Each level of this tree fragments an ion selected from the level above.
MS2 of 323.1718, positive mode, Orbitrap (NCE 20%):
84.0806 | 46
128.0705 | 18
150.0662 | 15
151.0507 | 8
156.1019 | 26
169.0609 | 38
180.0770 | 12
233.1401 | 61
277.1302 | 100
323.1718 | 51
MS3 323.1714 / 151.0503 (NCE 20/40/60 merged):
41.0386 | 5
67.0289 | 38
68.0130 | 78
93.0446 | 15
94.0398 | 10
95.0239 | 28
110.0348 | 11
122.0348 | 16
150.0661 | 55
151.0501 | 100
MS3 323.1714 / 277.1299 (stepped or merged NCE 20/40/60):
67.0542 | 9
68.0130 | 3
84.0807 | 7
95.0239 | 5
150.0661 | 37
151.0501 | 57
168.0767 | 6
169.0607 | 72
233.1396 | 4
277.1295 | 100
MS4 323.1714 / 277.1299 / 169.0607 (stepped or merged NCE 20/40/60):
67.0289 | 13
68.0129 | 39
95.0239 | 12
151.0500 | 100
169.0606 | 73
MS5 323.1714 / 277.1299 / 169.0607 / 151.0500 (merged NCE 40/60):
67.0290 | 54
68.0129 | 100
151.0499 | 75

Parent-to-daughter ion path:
C15H23N4O4+, minus C8H16N2O2 gives C7H7N2O2+
C15H23N4O4+, minus C2H6O gives C13H17N4O3+, minus C6H8N2 gives C7H9N2O3+, minus H2O gives C7H7N2O2+
ADDUCT	[M+H]+
FORMULA	C15H22N4O4
SMILES	CCOC(=O)N1CCC(NC(=O)c2cc3n(n2)CCCO3)CC1
